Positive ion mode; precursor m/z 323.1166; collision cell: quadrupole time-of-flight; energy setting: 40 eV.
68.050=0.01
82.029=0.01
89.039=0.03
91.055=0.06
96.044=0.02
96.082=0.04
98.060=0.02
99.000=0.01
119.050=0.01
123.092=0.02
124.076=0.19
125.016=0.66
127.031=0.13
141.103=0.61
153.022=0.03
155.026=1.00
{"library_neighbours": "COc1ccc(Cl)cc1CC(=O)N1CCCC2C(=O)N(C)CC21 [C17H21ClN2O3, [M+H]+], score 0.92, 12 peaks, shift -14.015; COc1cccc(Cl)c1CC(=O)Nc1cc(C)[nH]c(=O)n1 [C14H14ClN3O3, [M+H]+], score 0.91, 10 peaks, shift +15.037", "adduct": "[M+H]+", "neutral_mass": "322.1084", "formula": "C16H19ClN2O3", "fragments": "155.026 C8H8ClO+; 141.103 C7H13N2O+; 127.031 C7H8Cl+; 125.016 C7H6Cl+; 124.076 C7H10NO+; 96.082 C6H10N+; 91.055 C7H7+; 89.039 C7H5+", "rdbe": "8", "smiles": "COc1ccc(Cl)cc1CC(=O)N1CCCC2C(=O)NCC21"}
